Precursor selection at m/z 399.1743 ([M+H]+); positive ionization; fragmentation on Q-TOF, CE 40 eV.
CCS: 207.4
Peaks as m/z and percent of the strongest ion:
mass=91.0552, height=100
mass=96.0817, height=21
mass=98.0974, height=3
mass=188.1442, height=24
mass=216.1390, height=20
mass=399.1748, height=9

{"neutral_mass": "398.1664", "precursor_ion": "C22H27N2O3S+", "fragments": "216.1390 C14H18NO+, 188.1442 C13H18N+, 96.0817 C6H10N+, 91.0552 C7H7+", "diagnostic_ions": "91.0552 = benzyl/tropylium", "formula": "C22H26N2O3S", "rdbe": "11", "groups": "amide; tertiary amine; benzene ring; piperidine", "smiles": "CC1(C(=O)Nc2ccc3c(c2)S(=O)(=O)CC3)CCN(Cc2ccccc2)CC1", "name": "1-benzyl-N-(1,1-dioxo-2,3-dihydro-1lambda6-benzothiophen-6-yl)-4-methylpiperidine-4-carboxamide"}
